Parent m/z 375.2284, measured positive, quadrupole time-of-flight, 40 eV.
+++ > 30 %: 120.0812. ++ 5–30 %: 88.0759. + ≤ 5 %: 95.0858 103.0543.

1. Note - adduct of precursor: [M+H]+
2. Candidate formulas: C14H30N8O2S (-0.3 ppm), C21H30N2O4 (+1.5 ppm), C17H34F3O3P (+3.6 ppm), C16H30F4N2O3 (+5.0 ppm); 42 CHNOPSFCl formulas within 10 ppm
3. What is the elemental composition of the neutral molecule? C21H30N2O4
4. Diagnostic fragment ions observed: 120.0812 = phenylalanine immonium
5. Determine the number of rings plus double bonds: 8
6. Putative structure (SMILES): O=C(NC(Cc1ccccc1)C(=O)N1CCOCC1)C(O)C1CCCCC1
